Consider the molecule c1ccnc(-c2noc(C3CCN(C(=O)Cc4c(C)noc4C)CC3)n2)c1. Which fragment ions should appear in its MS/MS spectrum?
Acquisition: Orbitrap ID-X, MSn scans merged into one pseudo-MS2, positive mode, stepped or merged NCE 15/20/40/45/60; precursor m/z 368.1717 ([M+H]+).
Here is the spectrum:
[56.049, 13]; [68.049, 69]; [82.065, 13]; [84.080, 38]; [110.060, 43]; [112.075, 17]; [120.055, 41]; [368.171, 100]
